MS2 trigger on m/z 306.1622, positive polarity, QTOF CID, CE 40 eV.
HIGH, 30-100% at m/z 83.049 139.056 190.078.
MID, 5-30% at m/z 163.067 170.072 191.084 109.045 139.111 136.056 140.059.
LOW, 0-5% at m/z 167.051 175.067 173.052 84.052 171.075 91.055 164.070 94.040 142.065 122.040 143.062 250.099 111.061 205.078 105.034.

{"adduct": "[M+H]+", "formula": "C16H20FN3O2", "smiles": "COC(=O)C(Nc1cnn(C(C)(C)C)c1)c1ccccc1F"}
